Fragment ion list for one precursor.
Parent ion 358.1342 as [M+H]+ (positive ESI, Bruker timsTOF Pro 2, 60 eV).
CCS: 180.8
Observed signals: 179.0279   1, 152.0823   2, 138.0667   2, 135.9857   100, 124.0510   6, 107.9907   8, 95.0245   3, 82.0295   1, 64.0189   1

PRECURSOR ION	C17H20N5O2S+
FORMULA	C17H19N5O2S
RDBE	11
GROUPS	amide; aniline nitrogen; nitrile; thiophene; pyrimidine
NAME	5-[4-(4-ethoxypyrimidin-2-yl)-1,4-diazepane-1-carbonyl]thiophene-2-carbonitrile
SMILES	CCOc1ccnc(N2CCCN(C(=O)c3ccc(C#N)s3)CC2)n1
